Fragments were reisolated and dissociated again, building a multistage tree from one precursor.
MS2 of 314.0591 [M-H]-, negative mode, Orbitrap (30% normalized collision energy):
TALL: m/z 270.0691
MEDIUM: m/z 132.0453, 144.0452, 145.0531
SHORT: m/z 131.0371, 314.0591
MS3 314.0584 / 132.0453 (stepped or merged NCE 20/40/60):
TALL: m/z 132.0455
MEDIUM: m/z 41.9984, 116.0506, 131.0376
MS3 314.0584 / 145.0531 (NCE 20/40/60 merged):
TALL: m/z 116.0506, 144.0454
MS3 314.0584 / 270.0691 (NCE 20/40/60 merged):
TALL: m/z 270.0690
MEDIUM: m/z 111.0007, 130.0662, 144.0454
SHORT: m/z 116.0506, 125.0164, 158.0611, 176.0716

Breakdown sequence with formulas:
C17H13ClNO3-, minus C9H7ClO2 gives C8H6NO-
C17H13ClNO3-, minus C8H6ClO2 gives C9H7NO-
C17H13ClNO3-, minus CO2 gives C16H13ClNO-
- Molecular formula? C17H14ClNO3
- Any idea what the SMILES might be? O=C(O)CN1C(=O)C(Cc2ccc(Cl)cc2)c2ccccc21
